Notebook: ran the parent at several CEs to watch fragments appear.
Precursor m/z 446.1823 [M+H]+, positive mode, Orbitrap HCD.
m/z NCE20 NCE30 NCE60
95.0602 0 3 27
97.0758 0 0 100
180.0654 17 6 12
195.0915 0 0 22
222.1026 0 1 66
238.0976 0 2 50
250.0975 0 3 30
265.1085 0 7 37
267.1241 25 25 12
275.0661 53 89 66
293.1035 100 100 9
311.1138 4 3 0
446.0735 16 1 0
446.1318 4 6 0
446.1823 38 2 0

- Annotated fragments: 293.1035 C16H13N4O2+, 267.1241 C15H15N4O+, 265.1085 C15H13N4O+, 250.0975 C15H12N3O+, 238.0976 C14H12N3O+, 222.1026 C14H12N3+, 180.0654 C9H10NO3+
- Elemental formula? C24H23N5O4
- SMILES: COc1cc(NC(=O)N2CCc3c(nc4cc(-c5ccccc5)[nH]n4c3=O)C2)cc(OC)c1
